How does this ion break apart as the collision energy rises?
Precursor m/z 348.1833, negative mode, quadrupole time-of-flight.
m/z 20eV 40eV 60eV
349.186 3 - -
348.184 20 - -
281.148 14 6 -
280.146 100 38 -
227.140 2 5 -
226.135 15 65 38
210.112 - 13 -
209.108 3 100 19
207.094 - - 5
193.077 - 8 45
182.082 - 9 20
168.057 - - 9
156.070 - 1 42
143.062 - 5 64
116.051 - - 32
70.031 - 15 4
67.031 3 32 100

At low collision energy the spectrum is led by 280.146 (C17H18N3O-); at high energy, 67.031 (C3H3N2-) takes over.
Question: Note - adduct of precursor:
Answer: [M-H]-
Question: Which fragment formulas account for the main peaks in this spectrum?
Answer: 280.146 C17H18N3O-; 226.135 C14H16N3-; 209.108 C14H13N2-; 193.077 C13H9N2-; 156.070 C10H8N2-; 143.062 C9H7N2-; 116.051 C8H6N-; 70.031 C3H4NO-
Question: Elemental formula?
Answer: C20H23N5O
Question: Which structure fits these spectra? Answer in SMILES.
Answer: C(Cn1cccn1)C(=O)N1CCCCC1c1nc(-c2ccccc2)c[nH]1
